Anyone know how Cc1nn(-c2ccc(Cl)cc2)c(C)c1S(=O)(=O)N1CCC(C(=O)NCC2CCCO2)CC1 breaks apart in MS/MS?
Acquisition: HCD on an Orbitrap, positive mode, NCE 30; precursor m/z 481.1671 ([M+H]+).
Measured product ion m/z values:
{"msms": [[195.149, 100, "C11H19N2O+"], [269.015, 37, "C11H10ClN2O2S+"], [352.088, 26, "C16H19ClN3O2S+"], [85.065, 17, "C5H9O+"], [102.091, 14, "C5H12NO+"], [380.083, 14, "C17H19ClN3O3S+"], [152.107, 11, "C9H14NO+"], [275.106, 10, "C11H19N2O4S+"]]}
